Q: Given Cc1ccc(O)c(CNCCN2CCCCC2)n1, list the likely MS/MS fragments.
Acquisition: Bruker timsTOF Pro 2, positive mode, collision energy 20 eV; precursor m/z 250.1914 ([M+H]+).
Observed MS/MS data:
TALL (above 30% of base peak)	112.1123 [C7H14N+]
MEDIUM (5-30%)	122.0603 [C7H8NO+], 129.1390 [C7H17N2+], 165.1025 [C9H13N2O+], 250.1918 [C14H24N3O+]
CCS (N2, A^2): 156.8
